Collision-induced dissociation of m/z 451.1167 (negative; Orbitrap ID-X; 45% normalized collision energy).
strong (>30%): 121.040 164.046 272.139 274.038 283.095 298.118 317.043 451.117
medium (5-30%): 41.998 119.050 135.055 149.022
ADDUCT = [M-H]-
FORMULA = C23H21ClN4O4
RDBE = 15
GROUPS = amide, methoxy, benzene ring, pyrimidine, aryl chloride
SMILES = COc1ccccc1CCNC(=O)c1cn(C)c2c(=O)n(-c3ccc(Cl)cc3)c(=O)[nH]c12
